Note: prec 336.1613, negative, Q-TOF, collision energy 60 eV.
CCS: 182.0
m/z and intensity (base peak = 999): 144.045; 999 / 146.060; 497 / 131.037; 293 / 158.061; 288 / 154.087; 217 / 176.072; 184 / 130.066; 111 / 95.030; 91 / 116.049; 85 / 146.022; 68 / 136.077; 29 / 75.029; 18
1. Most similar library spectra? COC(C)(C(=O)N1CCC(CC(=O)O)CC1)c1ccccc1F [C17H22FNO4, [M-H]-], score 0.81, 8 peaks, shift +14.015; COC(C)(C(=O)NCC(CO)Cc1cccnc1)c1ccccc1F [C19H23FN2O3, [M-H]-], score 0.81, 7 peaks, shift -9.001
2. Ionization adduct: [M-H]-
3. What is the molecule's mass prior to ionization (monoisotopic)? 337.1689
4. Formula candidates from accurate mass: C15H29Cl2N3O (-0.6 ppm), C18H24FNO4 (-1.1 ppm), C16H24ClN5O (+4.9 ppm), C13H28ClN5OS (-5.1 ppm); 36 CHNOPSFCl formulas within 10 ppm
5. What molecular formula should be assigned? C18H24FNO4
6. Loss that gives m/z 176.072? C8H13FO2
7. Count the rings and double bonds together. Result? 7
8. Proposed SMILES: COC(C)(C(=O)N1CCC(CCC(=O)O)CC1)c1ccccc1F
9. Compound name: 3-{1-[2-(2-fluorophenyl)-2-methoxypropanoyl]piperidin-4-yl}propanoic acid
